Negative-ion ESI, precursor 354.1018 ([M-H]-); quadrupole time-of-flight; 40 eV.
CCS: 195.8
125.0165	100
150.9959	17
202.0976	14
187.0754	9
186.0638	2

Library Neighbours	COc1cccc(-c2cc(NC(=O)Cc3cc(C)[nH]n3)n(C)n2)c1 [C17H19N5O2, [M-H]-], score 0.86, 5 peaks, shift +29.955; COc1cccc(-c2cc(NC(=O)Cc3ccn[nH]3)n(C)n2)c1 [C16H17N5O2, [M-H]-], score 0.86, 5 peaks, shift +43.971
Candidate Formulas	C19H18ClN3O2 (+0.9 ppm), C8H20ClF2N5O6 (+5.8 ppm), C16H19ClF5N (-10.0 ppm); 85 CHNOPSFCl formulas within 10 ppm
Formula	C19H18ClN3O2
Smiles	COc1cccc(-c2cc(NC(=O)Cc3ccc(Cl)cc3)n(C)n2)c1
Name	2-(4-chlorophenyl)-N-[3-(3-methoxyphenyl)-1-methyl-1H-pyrazol-5-yl]acetamide
